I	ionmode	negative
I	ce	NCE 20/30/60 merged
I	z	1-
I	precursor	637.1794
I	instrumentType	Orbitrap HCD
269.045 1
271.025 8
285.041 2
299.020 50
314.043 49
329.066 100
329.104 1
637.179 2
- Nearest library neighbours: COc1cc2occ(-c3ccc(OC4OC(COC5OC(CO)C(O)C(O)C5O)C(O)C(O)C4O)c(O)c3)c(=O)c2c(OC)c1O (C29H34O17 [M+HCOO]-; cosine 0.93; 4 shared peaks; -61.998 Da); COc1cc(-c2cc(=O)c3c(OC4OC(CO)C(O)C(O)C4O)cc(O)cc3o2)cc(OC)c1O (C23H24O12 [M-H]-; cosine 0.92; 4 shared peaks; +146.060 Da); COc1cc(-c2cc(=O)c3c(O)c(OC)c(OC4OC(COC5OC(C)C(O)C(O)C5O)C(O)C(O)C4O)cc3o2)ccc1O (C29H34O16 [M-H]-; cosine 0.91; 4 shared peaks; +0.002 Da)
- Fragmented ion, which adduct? [M-H]-
- Anyone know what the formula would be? C29H34O16
- Assign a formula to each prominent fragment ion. 329.066 C17H13O7-; 314.043 C16H10O7-; 299.020 C15H7O7-; 271.025 C14H7O6-
- How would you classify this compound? Flavonoids
- NP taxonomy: Shikimates and Phenylpropanoids; Flavonoids
- Structure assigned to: Ombuoside
- Resolved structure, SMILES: COc1cc(O)c2c(=O)c(OC3OC(COC4OC(C)C(O)C(O)C4O)C(O)C(O)C3O)c(-c3ccc(OC)c(O)c3)oc2c1
- Has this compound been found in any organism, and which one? Gynostemma pentaphyllum
